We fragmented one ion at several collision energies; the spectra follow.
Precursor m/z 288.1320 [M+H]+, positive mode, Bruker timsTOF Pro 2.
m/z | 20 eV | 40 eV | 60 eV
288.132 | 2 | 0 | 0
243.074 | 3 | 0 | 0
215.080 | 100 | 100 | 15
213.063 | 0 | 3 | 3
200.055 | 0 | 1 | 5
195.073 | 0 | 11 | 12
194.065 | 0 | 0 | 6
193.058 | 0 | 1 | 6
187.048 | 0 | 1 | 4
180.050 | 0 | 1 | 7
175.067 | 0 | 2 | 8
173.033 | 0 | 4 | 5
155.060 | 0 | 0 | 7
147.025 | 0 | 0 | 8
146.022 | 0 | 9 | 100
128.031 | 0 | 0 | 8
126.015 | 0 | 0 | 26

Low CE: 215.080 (C10H10F3N2+) most intense. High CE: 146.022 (C6H3F3N+) most intense.
Q: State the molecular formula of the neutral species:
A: C13H16F3N3O
Q: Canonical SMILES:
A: CN(C)C(=O)C1CCCN1c1cccc(C(F)(F)F)n1
